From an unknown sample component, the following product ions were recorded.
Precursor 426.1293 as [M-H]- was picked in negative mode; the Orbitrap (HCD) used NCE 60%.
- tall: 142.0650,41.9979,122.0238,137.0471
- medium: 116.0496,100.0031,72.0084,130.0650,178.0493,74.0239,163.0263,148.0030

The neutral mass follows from [M-H]- as 426.1293 + 1.0073 = 427.1366 Da.
Got 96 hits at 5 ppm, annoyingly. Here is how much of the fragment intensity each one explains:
C16H21F4N3O6 -0.2 ppm, 100%
C14H18FN9O6 +0.4 ppm, 100%
C15H22N7O6P -0.8 ppm, 100%
C16H22ClN7O5 -1.2 ppm, 100%
C21H21N3O7 -3.2 ppm, 100%
Candidate C21H21N3O7 preferred (-3.2 ppm, RDBE 13); candidates such as C16H21F4N3O6 achieve the same coverage only with more heteroatom kinds.
Sub-formulas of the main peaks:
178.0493 C9H8NO3-, loss of C12H12N2O4
142.0650 C10H8N-, loss of C11H12N2O7
137.0471 C7H7NO2-, loss of C14H13N2O5
130.0650 C9H8N-, loss of C12H12N2O7
116.0496 C8H6N-, loss of C13H14N2O7
100.0031 C3H2NO3-, loss of C18H18N2O4
74.0239 C2H4NO2-, loss of C19H16N2O5; glycinate
72.0084 C2H2NO2-, loss of C19H18N2O5
41.9979 CNO-, loss of C20H20N2O6; cyanate
The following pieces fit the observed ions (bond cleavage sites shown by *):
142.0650 *C(*)Cc1c[nH]c2ccccc12
130.0650 *Cc1c[nH]c2ccccc12
116.0496 *c1c[nH]c2ccccc12
100.0031 *C(=O)NC(*)C(=O)O
The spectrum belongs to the C21H21N3O7 compound COc1cc(NC(=O)NC(Cc2c[nH]c3ccccc23)C(=O)O)c(C(=O)O)cc1OC.
What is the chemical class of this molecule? Organic acids and derivatives > Carboxylic acids and derivatives
